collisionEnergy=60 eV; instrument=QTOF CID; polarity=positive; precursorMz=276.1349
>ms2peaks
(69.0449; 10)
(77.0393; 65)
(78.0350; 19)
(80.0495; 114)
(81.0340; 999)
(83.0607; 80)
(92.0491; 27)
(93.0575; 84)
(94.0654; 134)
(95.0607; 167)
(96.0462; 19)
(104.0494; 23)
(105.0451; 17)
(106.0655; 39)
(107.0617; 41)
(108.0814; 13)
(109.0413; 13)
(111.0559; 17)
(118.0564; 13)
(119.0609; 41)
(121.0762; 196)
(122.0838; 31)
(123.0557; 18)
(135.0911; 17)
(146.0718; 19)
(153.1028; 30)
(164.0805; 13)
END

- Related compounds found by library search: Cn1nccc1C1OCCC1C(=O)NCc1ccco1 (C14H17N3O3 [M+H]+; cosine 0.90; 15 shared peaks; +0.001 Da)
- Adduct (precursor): [M+H]+
- Formula: C14H17N3O3
- How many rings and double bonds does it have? 8
- Can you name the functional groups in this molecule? amide, furan, pyrazole
- Tentative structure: Cn1cc(C2OCCC2C(=O)NCc2ccoc2)cn1
